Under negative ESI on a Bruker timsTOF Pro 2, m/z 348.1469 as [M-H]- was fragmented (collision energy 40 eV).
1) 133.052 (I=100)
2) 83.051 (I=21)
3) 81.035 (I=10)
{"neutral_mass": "349.1539", "candidate_formulas": "C19H19N5O2 (+0.9 ppm), C12H25F2NO8 (-1.9 ppm), C13H25Cl2N7 (-1.9 ppm), C8H25Cl2N9O2 (+9.6 ppm), C8H25ClFN9OS (-9.6 ppm); 54 CHNOPSFCl formulas within 10 ppm", "formula": "C19H19N5O2", "groups": "amide; lactam; benzene ring; pyrazole; pyrimidine", "smiles": "O=C(Nc1ccnc2ccnn12)C(c1ccccc1)N1CCCCC1=O"}
